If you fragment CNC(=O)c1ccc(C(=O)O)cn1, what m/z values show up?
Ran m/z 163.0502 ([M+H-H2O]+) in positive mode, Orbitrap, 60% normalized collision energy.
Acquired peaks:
tall (> 30 %): 78.033, 51.023
medium (5–30 %): 112.039, 95.012, 66.033, 56.049, 53.038, 45.033
